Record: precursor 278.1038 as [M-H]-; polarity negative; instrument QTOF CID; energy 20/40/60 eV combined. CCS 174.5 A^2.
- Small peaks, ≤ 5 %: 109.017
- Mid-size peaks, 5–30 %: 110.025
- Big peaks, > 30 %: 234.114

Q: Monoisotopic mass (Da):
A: 279.1107
Q: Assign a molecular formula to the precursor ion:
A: C14H16NO5-
Q: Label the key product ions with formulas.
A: 234.114 C13H16NO3-; 110.025 C5H4NO2-; 109.017 C5H3NO2-
Q: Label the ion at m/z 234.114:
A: C13H16NO3-
Q: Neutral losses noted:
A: CO2 (carbon dioxide) to 234.114
Q: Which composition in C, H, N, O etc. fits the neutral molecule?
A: C14H17NO5
Q: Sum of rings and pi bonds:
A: 7
Q: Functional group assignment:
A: carboxylic acid, amide, furan
Q: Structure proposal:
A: O=C(O)c1ccc(C(=O)NC2CCCC3OCCC23)o1
